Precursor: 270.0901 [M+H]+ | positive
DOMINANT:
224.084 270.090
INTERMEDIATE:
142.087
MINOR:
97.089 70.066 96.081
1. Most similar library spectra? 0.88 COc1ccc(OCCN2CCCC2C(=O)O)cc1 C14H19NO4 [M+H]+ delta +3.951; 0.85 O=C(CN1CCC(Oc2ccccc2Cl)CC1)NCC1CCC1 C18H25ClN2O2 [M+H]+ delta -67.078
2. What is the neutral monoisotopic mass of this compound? 269.0819
3. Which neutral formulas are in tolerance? C12H8FN7 (+1.1 ppm), C9H9F2N7O (-3.1 ppm), C13H16ClNO3 (+3.5 ppm), C11H12FN3O4 (+6.1 ppm); 27 CHNOPSFCl formulas within 10 ppm
4. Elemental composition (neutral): C13H16ClNO3
5. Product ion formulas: 224.084 C12H15ClNO+; 142.087 C7H12NO2+
6. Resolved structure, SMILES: O=C(O)C1CCCN1CCOc1ccc(Cl)cc1
7. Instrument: Bruker timsTOF Pro 2
8. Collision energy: 20 eV
